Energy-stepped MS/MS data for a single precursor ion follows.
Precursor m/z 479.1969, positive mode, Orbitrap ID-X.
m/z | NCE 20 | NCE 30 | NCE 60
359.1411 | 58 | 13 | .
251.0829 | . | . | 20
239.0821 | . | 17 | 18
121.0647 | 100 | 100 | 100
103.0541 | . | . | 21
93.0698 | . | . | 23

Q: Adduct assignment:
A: [M+H]+
Q: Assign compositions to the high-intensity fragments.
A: 251.0829 C15H11N2O2+; 239.0821 C14H11N2O2+; 121.0647 C8H9O+; 103.0541 C8H7+; 93.0698 C7H9+
Q: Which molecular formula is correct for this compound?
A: C30H26N2O4
Q: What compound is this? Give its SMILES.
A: O=C1c2ccccc2C(=O)c2c(NCCc3ccc(O)cc3)ccc(NCCc3ccc(O)cc3)c21
